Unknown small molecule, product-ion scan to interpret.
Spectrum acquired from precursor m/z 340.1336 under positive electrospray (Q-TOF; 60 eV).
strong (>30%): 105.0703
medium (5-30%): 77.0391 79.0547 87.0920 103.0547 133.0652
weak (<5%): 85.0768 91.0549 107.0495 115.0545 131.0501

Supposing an [M+H]+ ion, M works out to 340.1336 - 1.0073 = 339.1263 Da.
Of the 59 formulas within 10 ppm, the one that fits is C15H21N3O4S (+3.1 ppm, RDBE 7).
Explained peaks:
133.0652 C9H9O+, loss of C6H13N3O3S
115.0545 C9H7+, loss of C6H15N3O4S
105.0703 C8H9+, loss of C7H13N3O4S
103.0547 C8H7+, loss of C7H15N3O4S
87.0920 C4H11N2+, loss of C11H11NO4S
79.0547 C6H7+, loss of C9H15N3O4S
77.0391 C6H5+, loss of C9H17N3O4S; phenyl
Substructures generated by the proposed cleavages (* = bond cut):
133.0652 *C1COc2ccccc2C1
87.0920 *N1CCN(*)CC1
79.0547 *c1ccccc1*
77.0391 *c1ccccc1*
The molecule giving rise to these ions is CNS(=O)(=O)N1CCN(C(=O)C2COc3ccccc3C2)CC1 (C15H21N3O4S).
